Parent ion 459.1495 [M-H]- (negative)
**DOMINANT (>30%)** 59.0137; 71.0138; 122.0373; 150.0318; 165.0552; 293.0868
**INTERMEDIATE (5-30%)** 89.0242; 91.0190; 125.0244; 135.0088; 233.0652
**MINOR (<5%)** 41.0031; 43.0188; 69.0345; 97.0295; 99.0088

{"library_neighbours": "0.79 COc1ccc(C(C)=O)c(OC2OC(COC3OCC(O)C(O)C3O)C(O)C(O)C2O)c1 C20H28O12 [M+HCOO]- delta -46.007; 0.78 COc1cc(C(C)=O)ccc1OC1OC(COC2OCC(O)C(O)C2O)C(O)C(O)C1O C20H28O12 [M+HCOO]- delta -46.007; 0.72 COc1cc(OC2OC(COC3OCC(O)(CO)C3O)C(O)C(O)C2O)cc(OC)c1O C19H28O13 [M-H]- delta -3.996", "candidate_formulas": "C15H29ClN4O10 (-1.0 ppm), C11H27F3N6O8S (+1.0 ppm), C26H17FN8 (+1.6 ppm), C20H28O12 (-2.8 ppm); 143 CHNOPSFCl formulas within 5 ppm", "formula": "C20H28O12", "np_class": "Polyketides / Phloroglucinols / Acyl phloroglucinols", "smiles": "COc1ccc(C(C)=O)c(OC2OC(COC3OCC(O)(CO)C3O)C(O)C(O)C2O)c1", "name": "Apiopaeonoside", "reported_from": "Paeonia suffruticosa", "instrument": "Orbitrap ID-X, MSn scans merged into one pseudo-MS2", "collision_energy": "merged NCE 15/20/40/60"}
